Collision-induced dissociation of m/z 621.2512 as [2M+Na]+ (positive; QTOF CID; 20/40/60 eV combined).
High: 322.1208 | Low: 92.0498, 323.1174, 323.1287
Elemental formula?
C13H21N3O3S
Which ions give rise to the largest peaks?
92.0498 C6H6N+
Structure, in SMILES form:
CCNS(=O)(=O)C1CCN(Cc2cccnc2OC)C1
Record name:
N-ethyl-1-[(2-methoxypyridin-3-yl)methyl]pyrrolidine-3-sulfonamide
